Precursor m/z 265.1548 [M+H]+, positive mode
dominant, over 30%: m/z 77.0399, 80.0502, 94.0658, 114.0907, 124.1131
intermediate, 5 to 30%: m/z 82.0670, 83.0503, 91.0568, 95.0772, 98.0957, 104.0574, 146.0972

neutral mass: 264.1474
candidate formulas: C14H20N2O3 (+0.5 ppm), C9H21ClN6O (+3.7 ppm), C11H21FN2O4 (-3.8 ppm), C7H17FN8O2 (+6.3 ppm); 13 CHNOPSFCl formulas within 10 ppm
formula: C14H20N2O3
precursor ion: C14H21N2O3+
fragments: 124.1131 C8H14N+, 94.0658 C6H8N+, 80.0502 C5H6N+
smiles: CCc1nocc1C(=O)N1CCCCC12CCOC2
instrument: Bruker timsTOF Pro 2
collision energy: 60 eV
ccs: 157.8
